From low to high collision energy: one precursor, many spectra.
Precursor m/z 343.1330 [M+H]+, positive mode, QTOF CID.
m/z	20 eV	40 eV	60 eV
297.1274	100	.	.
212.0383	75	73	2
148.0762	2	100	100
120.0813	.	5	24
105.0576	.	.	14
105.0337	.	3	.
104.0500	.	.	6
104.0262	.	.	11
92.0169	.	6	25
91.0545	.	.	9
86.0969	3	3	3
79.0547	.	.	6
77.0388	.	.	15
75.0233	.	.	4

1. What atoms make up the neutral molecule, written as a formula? C15H22N2O5S
2. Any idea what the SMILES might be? CN(C)S(=O)(=O)c1ccc(C(=O)NC(C(=O)O)C(C)(C)C)cc1
